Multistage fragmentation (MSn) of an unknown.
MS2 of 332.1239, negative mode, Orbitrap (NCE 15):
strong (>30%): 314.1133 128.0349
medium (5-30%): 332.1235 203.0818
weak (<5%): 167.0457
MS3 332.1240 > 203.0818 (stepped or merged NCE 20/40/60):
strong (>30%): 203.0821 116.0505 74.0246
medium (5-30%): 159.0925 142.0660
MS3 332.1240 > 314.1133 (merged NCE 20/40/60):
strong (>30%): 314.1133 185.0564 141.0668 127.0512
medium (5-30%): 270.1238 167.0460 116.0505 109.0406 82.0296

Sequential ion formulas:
C16H18N3O5- -(C5H7NO3)-> C11H11N2O2-
C16H18N3O5- -(H2O)-> C16H16N3O4-
1. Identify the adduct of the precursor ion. [M-H]-
2. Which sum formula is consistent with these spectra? C16H19N3O5
3. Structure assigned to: Bestim
4. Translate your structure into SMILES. [nH]1cc(CC(NC(=O)CCC(N)C(=O)O)C(=O)O)c2ccccc12
